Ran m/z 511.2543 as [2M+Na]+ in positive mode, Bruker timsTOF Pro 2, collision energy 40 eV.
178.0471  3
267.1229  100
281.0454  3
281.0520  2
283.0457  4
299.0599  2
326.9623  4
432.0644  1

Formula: C13H16N4O
Rdbe: 8
